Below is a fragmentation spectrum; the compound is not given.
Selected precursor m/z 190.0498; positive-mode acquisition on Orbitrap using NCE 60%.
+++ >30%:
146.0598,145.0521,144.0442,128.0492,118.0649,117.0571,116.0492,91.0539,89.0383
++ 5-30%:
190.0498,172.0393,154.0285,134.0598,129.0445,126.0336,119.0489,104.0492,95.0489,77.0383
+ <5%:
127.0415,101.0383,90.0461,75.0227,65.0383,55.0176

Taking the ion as [M+H]+, the neutral mass is 190.0498 - 1.0073 = 189.0425 Da.
Of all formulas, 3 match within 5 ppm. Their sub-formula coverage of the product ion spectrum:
C10H7NO3 -0.4 ppm, 96%
C8H9F2NS +0.8 ppm, 46%
C5H8ClN5O +4.2 ppm, 1%
m/z 146.0598 fits C9H8NO+ from C10H7NO3 but has no sub-formula in C8H9F2NS.
Formula C10H7NO3 matches the most product ion signal (-0.4 ppm, 8 rings plus double bonds).
With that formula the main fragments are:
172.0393 C10H6NO2+, loss of water (H2O)
154.0285 C10H4NO+, loss of two waters (H4O2)
146.0598 C9H8NO+, loss of carbon dioxide (CO2)
145.0521 C9H7NO+, loss of CHO2
144.0442 C9H6NO+, loss of formic acid (or H2O + CO) (CH2O2)
128.0492 C9H6N+, loss of CH2O3
118.0649 C8H8N+, loss of C2O3
117.0571 C8H7N+, loss of C2HO3
116.0492 C8H6N+, loss of C2H2O3
ID: O=C(O)c1ccc(O)c2ncccc12  FORMULA: C10H7NO3
What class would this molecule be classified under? Quinoline carboxylic acids
